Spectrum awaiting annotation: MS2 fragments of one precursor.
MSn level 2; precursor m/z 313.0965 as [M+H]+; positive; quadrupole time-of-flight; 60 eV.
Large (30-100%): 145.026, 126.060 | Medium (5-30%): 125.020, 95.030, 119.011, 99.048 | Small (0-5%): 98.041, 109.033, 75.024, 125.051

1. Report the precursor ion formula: C15H13F4N2O+
2. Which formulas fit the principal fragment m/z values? 145.026 C7H4F3+, 125.020 C7H3F2+
3. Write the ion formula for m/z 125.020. C7H3F2+
4. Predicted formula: C15H12F4N2O
5. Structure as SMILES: CC(=O)Nc1cc(NCc2cc(F)c(F)cc2F)ccc1F
